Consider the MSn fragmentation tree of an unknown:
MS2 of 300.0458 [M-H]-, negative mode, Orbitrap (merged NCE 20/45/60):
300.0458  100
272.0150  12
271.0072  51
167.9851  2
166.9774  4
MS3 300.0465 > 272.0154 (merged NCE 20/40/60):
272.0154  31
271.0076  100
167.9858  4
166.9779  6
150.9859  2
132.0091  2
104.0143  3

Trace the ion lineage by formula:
C13H15ClNO3S- -(C2H4)-> C11H11ClNO3S-
FORMULA: C13H16ClNO3S
SMILES: CCOc1cc(C(=S)N2CCOCC2)cc(Cl)c1O
